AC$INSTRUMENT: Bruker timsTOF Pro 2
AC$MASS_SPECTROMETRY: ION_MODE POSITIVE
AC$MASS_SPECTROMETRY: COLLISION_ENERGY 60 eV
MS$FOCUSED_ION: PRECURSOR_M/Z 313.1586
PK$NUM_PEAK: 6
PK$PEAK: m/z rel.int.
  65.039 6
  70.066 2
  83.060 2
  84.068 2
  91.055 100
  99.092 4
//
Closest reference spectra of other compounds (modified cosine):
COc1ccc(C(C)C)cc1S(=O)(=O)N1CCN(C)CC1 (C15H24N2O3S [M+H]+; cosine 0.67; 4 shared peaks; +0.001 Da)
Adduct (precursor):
[M+H]+
What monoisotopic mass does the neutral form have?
312.1508
Which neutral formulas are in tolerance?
C15H24N2O3S (+1.8 ppm), C12H22F2N2O5 (+5.3 ppm), C11H24N2O8 (-6.2 ppm), C15H24F4S (-6.9 ppm); 35 CHNOPSFCl formulas within 10 ppm
What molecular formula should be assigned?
C15H24N2O3S
What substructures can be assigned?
alcohol; tertiary amine; sulfonamide; benzene ring; piperazine
Candidate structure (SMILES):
O=S(=O)(Cc1ccccc1)N1CCN(CC(O)CC)CC1
Name:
1-(4-phenylmethanesulfonylpiperazin-1-yl)butan-2-ol
